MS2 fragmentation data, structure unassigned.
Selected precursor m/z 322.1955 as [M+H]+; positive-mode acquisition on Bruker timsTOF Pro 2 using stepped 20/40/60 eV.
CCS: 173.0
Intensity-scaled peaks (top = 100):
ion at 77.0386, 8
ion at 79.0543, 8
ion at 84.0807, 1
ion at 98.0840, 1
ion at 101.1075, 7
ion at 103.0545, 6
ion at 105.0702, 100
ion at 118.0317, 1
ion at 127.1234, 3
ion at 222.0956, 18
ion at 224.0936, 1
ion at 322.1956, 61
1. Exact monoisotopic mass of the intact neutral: 321.1875
2. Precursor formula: C17H28N3OS+
3. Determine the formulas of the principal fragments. 222.0956 C12H16NOS+; 105.0702 C8H9+; 79.0543 C6H7+
4. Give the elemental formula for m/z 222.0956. C12H16NOS+
5. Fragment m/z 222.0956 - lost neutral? C5H12N2
6. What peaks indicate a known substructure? 77.0386 = phenyl
7. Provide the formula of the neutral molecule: C17H27N3OS
8. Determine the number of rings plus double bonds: 6
9. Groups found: amide; tertiary amine; thioether; benzene ring; piperazine
10. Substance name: 2-{[(4-methylphenyl)methyl]sulfanyl}-N-[2-(4-methylpiperazin-1-yl)ethyl]acetamide
11. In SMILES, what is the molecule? Cc1ccc(CSCC(=O)NCCN2CCN(C)CC2)cc1
